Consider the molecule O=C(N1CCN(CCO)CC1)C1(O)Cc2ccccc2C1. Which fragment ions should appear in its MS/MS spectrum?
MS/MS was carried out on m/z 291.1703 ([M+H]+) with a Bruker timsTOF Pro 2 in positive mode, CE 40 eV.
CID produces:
{70.0655, 11}
{84.0687, 10}
{88.0761, 27}
{105.0708, 21}
{113.0716, 10}
{115.0555, 11}
{129.1030, 16}
{131.1188, 100}
{133.0657, 70}
{157.0981, 26}
CCS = 174.4
